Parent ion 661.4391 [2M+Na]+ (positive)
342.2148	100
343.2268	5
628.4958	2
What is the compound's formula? C18H29N3O2. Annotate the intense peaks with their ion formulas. 342.2148 C18H29N3NaO2+. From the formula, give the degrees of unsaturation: 6. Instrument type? Bruker timsTOF Pro 2. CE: 20 eV. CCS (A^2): 268.8.
